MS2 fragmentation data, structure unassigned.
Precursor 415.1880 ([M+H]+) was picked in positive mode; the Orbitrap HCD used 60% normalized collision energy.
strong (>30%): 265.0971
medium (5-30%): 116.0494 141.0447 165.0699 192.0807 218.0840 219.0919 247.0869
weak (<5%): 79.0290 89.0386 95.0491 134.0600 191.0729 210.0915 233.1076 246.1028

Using [M+H]+, the arithmetic 415.1880 - 1.0073 gives 414.1807 Da for M.
Searched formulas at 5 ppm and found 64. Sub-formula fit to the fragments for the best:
C14H24FN10O2P +0.5 ppm, 94%
C23H22N6O2 +0.7 ppm, 100%
C20H23FN6O3 -2.0 ppm, 100%
C11H25F2N10O3P -2.3 ppm, 86%
Coverage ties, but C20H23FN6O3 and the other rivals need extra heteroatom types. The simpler C23H22N6O2 is right (+0.7 ppm; RDBE 16).
My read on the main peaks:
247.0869 C16H11N2O+, loss of C7H12N4O
219.0919 C15H11N2+, loss of C8H12N4O2
218.0840 C15H10N2+, loss of C8H13N4O2
141.0447 C9H5N2+, loss of C14H18N4O2
Fragment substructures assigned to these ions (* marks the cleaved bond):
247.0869 *C(=O)c1cc(-c2ccccc2)n(-c2ccccc2)n1
219.0919 *c1cc(-c2ccccc2)n(-c2ccccc2)n1
218.0840 *c1cc(-c2ccccc2)n(-c2ccccc2)n1
Verdict: CN(C)C(=O)Cn1ccc(NC(=O)c2cc(-c3ccccc3)n(-c3ccccc3)n2)n1 (formula C23H22N6O2).
